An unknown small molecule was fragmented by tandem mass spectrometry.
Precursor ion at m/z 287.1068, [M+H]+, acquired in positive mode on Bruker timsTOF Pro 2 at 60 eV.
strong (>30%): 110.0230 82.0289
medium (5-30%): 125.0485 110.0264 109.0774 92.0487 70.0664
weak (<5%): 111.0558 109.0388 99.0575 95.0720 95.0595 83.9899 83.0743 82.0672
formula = C12H18N2O4S
rdbe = 5
groups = amide
smiles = Cc1cc(C(=O)N(C(C)CS(C)(=O)=O)C2CC2)on1
name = N-cyclopropyl-N-(1-methanesulfonylpropan-2-yl)-3-methyl-1,2-oxazole-5-carboxamide
